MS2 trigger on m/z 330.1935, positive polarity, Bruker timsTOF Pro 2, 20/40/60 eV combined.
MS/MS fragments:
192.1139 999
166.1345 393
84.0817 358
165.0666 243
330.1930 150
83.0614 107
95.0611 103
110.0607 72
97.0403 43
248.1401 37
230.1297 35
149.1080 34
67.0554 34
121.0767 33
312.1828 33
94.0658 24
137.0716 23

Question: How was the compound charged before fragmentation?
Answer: [M+H]+
Question: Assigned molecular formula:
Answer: C17H23N5O2
Question: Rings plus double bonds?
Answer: 9
Question: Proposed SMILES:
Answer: Cc1cnn(C2CCCN(C(=O)Nc3c(C)noc3C3CC3)C2)c1
